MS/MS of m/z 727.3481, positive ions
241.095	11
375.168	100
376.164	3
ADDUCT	[2M+Na]+
FORMULA	C21H24N2O3
GROUPS	amide; lactam; methoxy; benzene ring
SMILES	COc1ccccc1C(C)N(C)C(=O)c1cccc(N2CCCC2=O)c1
INSTRUMENT	Bruker timsTOF Pro 2
COLLISION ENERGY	60 eV
CCS	268.9
